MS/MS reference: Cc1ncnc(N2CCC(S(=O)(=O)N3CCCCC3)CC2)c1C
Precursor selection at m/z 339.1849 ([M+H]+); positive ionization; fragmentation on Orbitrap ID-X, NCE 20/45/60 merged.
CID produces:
{339.185, 100}; {176.118, 44}; {136.087, 28}; {148.087, 24}; {190.134, 24}; {137.095, 17}; {163.110, 15}; {160.100, 13}; {162.103, 12}; {149.095, 9}; {108.068, 8}; {191.142, 8}
